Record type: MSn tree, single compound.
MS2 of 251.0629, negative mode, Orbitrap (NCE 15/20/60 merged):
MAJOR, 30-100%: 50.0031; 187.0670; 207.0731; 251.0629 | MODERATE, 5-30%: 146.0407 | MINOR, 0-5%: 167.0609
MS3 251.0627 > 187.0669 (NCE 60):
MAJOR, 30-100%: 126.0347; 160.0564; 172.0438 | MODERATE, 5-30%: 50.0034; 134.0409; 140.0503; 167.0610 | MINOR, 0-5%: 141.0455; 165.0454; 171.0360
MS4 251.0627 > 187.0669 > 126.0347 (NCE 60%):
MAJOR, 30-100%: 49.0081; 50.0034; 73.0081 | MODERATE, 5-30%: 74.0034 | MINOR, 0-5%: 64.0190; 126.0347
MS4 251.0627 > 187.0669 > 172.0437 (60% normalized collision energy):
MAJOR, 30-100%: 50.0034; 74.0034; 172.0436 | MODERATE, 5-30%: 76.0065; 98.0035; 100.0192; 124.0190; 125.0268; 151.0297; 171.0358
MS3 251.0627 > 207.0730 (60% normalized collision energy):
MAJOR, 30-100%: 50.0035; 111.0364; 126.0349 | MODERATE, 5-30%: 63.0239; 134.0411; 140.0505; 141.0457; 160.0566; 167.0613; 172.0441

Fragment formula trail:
C12H9F2N2O2- -(CHFO2)-> C11H8FN2- -(C2H4FN)-> C9H4N-
C12H9F2N2O2- -(CHFO2)-> C11H8FN2- -(CH3)-> C10H5FN2-
C12H9F2N2O2- -(CO2)-> C11H9F2N2-
1. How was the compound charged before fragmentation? [M-H]-
2. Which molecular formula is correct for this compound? C12H10F2N2O2
3. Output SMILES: c1(C(=O)O)c(C)nn(-c2ccccc2)c1C(F)F
